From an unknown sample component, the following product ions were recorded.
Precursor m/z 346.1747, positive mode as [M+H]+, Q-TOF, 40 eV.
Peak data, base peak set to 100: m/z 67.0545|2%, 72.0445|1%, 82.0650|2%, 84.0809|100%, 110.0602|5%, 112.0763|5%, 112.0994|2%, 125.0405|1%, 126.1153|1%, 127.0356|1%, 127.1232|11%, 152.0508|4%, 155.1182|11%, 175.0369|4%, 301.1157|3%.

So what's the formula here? C16H22F3N3O2
Translate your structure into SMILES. CN(C)C1CCCN(C(=O)NCc2c(F)cccc2OC(F)F)C1
